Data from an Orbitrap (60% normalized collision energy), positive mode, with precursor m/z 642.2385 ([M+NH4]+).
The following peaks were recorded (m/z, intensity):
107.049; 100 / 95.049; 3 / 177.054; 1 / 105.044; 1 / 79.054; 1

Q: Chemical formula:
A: C29H36O15
Q: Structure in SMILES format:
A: COc1cc(C=CC(=O)OCc2ccc(OC3OC(CO)C(O)C(O)C3O)cc2)ccc1OC1OC(CO)C(O)C(O)C1O
Q: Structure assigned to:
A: Bletilloside A
